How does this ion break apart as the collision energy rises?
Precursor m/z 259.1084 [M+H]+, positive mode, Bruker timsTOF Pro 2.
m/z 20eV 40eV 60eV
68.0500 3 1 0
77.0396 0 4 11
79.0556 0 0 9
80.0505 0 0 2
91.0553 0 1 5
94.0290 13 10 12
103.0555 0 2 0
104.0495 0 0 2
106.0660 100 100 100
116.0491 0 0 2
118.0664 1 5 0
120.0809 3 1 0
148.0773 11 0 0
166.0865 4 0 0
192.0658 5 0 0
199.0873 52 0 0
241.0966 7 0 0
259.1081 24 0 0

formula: C14H14N2O3
smiles: O=C(O)CCc1ccc(NC(=O)c2ccc[nH]2)cc1
